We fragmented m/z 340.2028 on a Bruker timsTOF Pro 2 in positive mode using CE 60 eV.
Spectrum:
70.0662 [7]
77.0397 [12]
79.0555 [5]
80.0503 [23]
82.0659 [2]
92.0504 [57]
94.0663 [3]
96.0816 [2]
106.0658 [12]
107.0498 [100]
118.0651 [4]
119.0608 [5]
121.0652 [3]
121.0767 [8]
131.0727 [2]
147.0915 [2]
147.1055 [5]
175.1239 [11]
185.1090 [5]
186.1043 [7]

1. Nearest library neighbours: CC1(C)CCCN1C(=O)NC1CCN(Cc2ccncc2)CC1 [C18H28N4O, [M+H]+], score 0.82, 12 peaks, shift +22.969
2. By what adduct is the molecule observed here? [M+H]+
3. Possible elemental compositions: C15H28F3N3S (-0.2 ppm), C11H27FN7O2P (+2.2 ppm), C20H25N3O2 (+2.5 ppm), C17H26F5N (-8.9 ppm), C13H30N3O5P (+9.5 ppm); 29 CHNOPSFCl formulas within 10 ppm
4. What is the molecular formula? C20H25N3O2
5. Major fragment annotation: 107.0498 C7H7O+, 92.0504 C6H6N+, 80.0503 C5H6N+
6. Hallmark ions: 107.0498 = hydroxybenzyl, 77.0397 = phenyl
7. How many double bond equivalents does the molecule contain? 10
8. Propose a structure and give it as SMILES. O=C(CCc1ccc(O)cc1)NC1CCN(Cc2ccncc2)CC1
